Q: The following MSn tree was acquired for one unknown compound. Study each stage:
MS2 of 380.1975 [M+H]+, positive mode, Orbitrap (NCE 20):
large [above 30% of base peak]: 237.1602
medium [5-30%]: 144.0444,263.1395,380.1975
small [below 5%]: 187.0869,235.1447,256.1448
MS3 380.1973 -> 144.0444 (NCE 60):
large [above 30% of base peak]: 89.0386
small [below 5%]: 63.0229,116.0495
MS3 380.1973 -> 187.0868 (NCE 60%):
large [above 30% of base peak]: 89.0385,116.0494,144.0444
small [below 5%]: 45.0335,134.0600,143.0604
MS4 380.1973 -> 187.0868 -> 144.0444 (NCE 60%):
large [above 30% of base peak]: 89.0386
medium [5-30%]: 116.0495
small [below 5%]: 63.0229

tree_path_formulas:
C22H26N3O3+ -(C13H20N2O2)-> C9H6NO+
C22H26N3O3+ -(C11H15NO2)-> C11H11N2O+ -(C2H5N)-> C9H6NO+
1. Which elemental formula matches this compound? C22H25N3O3
2. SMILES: COc1ccc(OCCN2CCN(C(=O)c3cc4ccccc4[nH]3)CC2)cc1
